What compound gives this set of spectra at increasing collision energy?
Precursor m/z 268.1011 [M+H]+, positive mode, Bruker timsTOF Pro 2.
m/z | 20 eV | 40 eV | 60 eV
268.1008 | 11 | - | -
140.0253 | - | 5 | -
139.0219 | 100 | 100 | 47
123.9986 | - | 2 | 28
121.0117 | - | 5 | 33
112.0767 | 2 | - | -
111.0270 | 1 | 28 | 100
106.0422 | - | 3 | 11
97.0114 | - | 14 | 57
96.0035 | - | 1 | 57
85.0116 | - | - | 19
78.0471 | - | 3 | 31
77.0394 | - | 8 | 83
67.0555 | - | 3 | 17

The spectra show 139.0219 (C7H7OS+) as the strongest signal at low energy, with 111.0270 (C6H7S+) taking its place at high energy.
What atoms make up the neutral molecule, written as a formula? C13H17NO3S
Deduced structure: CCc1ccsc1C(=O)N1CCC(C(=O)O)CC1
